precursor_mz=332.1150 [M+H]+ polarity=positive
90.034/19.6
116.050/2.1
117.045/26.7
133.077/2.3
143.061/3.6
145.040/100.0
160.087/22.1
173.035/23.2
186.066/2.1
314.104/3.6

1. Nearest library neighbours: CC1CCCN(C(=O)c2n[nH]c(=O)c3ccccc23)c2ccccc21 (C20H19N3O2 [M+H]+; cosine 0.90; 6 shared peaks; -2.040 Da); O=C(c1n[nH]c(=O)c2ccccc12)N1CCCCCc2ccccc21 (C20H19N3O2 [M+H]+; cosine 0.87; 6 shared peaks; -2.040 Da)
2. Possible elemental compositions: C18H13N5O2 (+2.4 ppm), C10H23ClFN5S2 (+3.0 ppm), C9H20Cl2FN7O (-4.0 ppm), C23H13N3 (-9.7 ppm); 56 CHNOPSFCl formulas within 10 ppm
3. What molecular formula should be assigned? C18H13N5O2
4. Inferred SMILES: O=C(Nc1cccc(-c2ccn[nH]2)c1)c1n[nH]c(=O)c2ccccc12
5. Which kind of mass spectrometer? Bruker timsTOF Pro 2
6. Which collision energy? 40 eV
7. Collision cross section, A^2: 190.2
